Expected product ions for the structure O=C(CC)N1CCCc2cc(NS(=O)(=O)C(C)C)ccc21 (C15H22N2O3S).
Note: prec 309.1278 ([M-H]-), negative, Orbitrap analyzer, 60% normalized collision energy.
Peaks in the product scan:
203.118: 521 = C12H15N2O-
202.110: 999 = C12H14N2O-
201.102: 85 = C12H13N2O-
173.071: 536 = C10H9N2O-
147.092: 22 = C9H11N2-
146.084: 27 = C9H10N2-
145.076: 25 = C9H9N2-
130.065: 97 = C9H8N-
72.045: 37 = C3H6NO-
